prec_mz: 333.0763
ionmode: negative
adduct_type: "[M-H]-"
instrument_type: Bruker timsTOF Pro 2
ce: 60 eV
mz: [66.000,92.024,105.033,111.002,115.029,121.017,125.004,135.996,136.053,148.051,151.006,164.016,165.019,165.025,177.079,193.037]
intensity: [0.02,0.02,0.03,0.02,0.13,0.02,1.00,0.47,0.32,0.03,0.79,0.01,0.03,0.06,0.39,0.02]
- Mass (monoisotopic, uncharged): 334.0833
- Any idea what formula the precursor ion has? C15H14ClN4O3-
- Which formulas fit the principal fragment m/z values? 177.079 C8H9N4O-
- m/z 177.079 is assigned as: C8H9N4O-
- m/z 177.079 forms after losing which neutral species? C7H5ClO2
- Based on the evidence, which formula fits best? C15H15ClN4O3
- Rings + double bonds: 10
- Does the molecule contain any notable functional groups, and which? carboxylic acid, amide, benzene ring, pyrrolidine, aryl chloride
- Structure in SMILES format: Cc1nn(-c2cccc(Cl)c2)nc1C(=O)N1CCCC1C(=O)O
- Known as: (2S)-1-[2-(3-chlorophenyl)-5-methyl-2H-1,2,3-triazole-4-carbonyl]pyrrolidine-2-carboxylic acid
